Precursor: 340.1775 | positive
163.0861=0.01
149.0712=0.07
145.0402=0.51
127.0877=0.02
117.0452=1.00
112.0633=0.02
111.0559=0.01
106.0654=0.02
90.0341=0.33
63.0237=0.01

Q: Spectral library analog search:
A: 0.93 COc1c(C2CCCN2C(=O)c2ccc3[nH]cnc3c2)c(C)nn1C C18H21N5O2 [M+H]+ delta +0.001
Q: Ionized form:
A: [M+H]+
Q: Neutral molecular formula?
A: C18H21N5O2
Q: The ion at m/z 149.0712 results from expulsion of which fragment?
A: C10H13N3O
Q: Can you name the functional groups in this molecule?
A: amide; methoxy; benzene ring; pyrrolidine; pyrazole
Q: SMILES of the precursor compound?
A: COc1c(C2CCCN2C(=O)c2cccc3[nH]ncc23)c(C)nn1C
Q: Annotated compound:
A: 4-[2-(5-methoxy-1,3-dimethyl-1H-pyrazol-4-yl)pyrrolidine-1-carbonyl]-1H-indazole
Q: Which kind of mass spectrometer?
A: Bruker timsTOF Pro 2
Q: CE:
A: 60 eV
Q: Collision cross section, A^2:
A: 183.6
